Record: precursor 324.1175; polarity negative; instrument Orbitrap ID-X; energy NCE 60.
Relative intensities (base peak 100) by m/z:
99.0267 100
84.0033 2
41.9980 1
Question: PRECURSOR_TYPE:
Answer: [M-H]-
Question: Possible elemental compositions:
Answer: C18H19N3OS (-0.3 ppm), C12H18F3N3O4 (-0.5 ppm), C8H17F2N9OS (+0.9 ppm), C16H21FNO3P (+1.4 ppm), C11H16FN9S (+4.4 ppm); 22 CHNOPSFCl formulas within 5 ppm
Question: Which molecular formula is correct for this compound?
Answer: C18H19N3OS
Question: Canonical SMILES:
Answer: CC(C)c1nc(-n2cccc2)sc1C(=O)NCc1ccccc1
Question: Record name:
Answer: N-BENZYL-4-(PROPAN-2-YL)-2-(1H-PYRROL-1-YL)-1,3-THIAZOLE-5-CARBOXAMIDE
